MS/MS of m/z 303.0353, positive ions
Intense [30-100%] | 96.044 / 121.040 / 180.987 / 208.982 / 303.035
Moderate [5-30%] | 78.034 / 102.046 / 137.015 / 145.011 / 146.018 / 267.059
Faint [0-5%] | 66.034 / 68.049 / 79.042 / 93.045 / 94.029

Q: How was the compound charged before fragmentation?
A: [M+H]+
Q: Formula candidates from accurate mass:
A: C15H11ClN2OS (-0.1 ppm), C12H9ClF2N2O3 (+3.5 ppm), C10H11ClF4N2S (+4.2 ppm); 32 CHNOPSFCl formulas within 5 ppm
Q: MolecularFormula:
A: C15H11ClN2OS
Q: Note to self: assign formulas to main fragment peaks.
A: 208.982 C10H6ClOS+; 180.987 C9H6ClS+; 121.040 C6H5N2O+
Q: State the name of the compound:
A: 3-chloro-6-methyl-N-(3-pyridinyl)-1-benzothiophene-2-carboxamide
Q: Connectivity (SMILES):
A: Cc1ccc2c(Cl)c(C(=O)Nc3cccnc3)sc2c1
Q: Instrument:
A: Orbitrap ID-X, MSn scans merged into one pseudo-MS2
Q: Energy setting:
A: stepped or merged NCE 20/40/45/60
